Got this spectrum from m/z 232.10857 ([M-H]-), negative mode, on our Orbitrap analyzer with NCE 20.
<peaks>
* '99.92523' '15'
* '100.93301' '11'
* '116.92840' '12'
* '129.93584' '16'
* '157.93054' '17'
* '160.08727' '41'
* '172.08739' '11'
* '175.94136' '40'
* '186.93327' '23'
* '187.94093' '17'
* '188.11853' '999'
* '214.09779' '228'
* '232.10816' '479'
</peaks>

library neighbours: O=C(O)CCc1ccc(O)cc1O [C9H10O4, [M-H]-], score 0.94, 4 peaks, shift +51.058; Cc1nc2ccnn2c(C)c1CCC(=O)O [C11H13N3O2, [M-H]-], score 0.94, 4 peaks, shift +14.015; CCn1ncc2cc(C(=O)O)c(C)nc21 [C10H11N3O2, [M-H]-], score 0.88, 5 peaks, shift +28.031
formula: C12H15N3O2
neutral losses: H2O (water) to 214.09779; CO2 (carbon dioxide) to 188.11853
smiles: Cc1cc2nc(C)c(CCC(=O)O)c(C)n2n1
